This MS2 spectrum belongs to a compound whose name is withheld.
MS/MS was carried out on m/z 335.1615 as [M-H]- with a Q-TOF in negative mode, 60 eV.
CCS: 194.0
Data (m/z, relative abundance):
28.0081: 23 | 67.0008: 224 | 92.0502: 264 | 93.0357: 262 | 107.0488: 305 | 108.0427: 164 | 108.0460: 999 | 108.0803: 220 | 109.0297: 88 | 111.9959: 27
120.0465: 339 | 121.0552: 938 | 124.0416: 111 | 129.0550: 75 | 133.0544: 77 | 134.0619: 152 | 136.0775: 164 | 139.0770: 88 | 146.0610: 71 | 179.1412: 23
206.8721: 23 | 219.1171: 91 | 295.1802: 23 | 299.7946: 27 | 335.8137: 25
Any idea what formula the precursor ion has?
C17H23N2O5-
Major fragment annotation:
121.0552 C7H7NO-; 120.0465 C7H6NO-; 108.0460 C6H6NO-; 107.0488 C7H7O-; 92.0502 C6H6N-
m/z 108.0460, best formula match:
C6H6NO-
Neutral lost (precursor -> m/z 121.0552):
C10H16NO4
Identify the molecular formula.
C17H24N2O5
IHD?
7
Functional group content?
carboxylic acid; amide; piperidine
Output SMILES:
Cc1cc(C2(C(=O)N3CCC(C(=O)O)C(C)C3)CCOCC2)on1
